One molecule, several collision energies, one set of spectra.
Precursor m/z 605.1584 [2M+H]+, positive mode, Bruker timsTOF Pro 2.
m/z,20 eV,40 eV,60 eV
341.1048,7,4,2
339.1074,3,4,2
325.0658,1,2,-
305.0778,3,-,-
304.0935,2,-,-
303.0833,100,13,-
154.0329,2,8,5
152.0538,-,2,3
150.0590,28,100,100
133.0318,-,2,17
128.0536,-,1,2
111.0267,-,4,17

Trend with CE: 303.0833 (C12H19N2O3S2+) dominant early, 150.0590 (C5H12NO2S+) dominant late.
1. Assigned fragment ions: 303.0833 C12H19N2O3S2+, 150.0590 C5H12NO2S+, 133.0318 C5H9O2S+, 111.0267 C6H7S+
2. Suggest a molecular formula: C12H18N2O3S2
3. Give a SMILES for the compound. C(=O)(NCCc1cccs1)NC1CCCS(=O)(=O)C1
